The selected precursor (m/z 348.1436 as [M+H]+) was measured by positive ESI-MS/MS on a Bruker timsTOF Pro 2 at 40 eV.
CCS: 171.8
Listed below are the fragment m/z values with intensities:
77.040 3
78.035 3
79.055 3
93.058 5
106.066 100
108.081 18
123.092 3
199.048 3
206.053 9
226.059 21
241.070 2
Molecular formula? C17H16F3N5. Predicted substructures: secondary amine; benzene ring; pyridine; trifluoromethyl. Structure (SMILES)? Cc1ncccc1CNC(c1cccc(C(F)(F)F)c1)c1nnc[nH]1.
